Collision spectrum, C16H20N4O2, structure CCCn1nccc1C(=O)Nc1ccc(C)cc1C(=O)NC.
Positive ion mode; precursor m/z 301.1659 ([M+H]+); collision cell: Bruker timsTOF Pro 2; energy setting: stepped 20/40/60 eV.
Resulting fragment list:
Mass;relative abundance
77.038;56
95.024;749
104.050;105
134.061;32
137.071;80
160.040;384
228.077;285
270.125;1000
CCS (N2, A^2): 176.9
